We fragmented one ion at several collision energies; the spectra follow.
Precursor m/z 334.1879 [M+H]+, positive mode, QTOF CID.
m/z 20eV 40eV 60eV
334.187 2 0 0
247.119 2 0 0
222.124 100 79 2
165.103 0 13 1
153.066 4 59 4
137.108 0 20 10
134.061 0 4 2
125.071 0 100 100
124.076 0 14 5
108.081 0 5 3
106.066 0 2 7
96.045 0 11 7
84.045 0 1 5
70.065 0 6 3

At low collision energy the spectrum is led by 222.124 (C11H16N3O2+); at high energy, 125.071 (C6H9N2O+) takes over.
{"fragments": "222.124 C11H16N3O2+; 165.103 C9H13N2O+; 153.066 C7H9N2O2+; 137.108 C8H13N2+; 125.071 C6H9N2O+; 124.076 C7H10NO+; 96.045 C5H6NO+", "formula": "C16H23N5O3", "smiles": "CC(C)c1nc(C2CCCN2Cc2cc(=O)n(C)c(=O)n2C)no1"}
